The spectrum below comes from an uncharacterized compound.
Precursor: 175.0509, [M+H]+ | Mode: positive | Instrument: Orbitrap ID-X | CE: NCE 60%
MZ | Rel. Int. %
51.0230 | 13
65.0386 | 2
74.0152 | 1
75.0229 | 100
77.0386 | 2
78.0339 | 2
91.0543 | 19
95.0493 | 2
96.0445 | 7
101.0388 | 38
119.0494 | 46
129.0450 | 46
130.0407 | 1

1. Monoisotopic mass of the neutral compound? 174.0429
2. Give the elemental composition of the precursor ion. C9H7N2O2+
3. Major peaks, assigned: 129.0450 C8H5N2+
4. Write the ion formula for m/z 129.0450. C8H5N2+
5. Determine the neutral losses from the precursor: CH2O2 (formic acid (or H2O + CO)) to 129.0450
6. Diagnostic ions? 77.0386 = phenyl
7. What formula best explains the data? C9H6N2O2
8. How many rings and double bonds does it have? 8
9. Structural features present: carboxylic acid; benzene ring
10. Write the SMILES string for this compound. O=C(O)c1cc2ccccc2nn1
11. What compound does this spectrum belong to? cinnoline-3-carboxylic acid
